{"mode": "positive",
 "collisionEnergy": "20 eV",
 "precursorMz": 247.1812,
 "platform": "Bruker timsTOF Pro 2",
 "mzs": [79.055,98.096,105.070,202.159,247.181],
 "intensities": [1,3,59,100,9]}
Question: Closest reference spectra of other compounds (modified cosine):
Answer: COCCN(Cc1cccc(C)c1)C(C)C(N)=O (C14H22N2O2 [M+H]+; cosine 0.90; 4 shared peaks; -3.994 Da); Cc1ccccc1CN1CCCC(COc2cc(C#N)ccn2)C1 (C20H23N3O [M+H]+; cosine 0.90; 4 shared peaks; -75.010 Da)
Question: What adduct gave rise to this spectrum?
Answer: [M+H]+
Question: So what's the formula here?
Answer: C15H22N2O
Question: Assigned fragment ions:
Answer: 202.159 C14H20N+; 105.070 C8H9+
Question: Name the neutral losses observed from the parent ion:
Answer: CH3NO (formamide (or NH3 + CO)) to 202.159
Question: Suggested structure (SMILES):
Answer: c1ccc(C)cc1CNC1(C(N)=O)CCCCC1
